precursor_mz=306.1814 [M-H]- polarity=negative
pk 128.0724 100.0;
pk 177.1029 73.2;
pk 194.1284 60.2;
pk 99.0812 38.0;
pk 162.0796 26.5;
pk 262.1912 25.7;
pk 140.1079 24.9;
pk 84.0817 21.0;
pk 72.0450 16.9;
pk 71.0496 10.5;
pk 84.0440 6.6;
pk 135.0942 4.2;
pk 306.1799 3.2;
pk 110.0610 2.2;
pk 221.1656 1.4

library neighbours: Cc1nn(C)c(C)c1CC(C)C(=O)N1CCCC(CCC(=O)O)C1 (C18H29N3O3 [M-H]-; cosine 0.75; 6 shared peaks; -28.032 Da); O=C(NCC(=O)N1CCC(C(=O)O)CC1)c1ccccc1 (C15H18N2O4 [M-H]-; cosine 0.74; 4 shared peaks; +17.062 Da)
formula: C16H25N3O3
smiles: Cc1nn(C)c(C)c1CC(C)C(=O)NC(C)(C(=O)O)C1CC1
instrument: Bruker timsTOF Pro 2
collision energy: 40 eV
ccs: 174.7
